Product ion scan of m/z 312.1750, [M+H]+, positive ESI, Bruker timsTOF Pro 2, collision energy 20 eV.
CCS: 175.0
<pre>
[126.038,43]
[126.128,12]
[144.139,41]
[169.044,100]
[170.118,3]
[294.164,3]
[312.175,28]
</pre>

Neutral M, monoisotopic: 311.1667
Which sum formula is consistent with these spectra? C15H25N3O2S
Top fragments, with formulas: 294.164 C15H24N3OS+, 169.044 C7H9N2OS+, 144.139 C8H18NO+, 126.128 C8H16N+, 126.038 C6H8NS+
Best-matching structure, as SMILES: CC1(C)CN(C(=O)NC(C)c2ncc(C)s2)CC(C)(C)O1
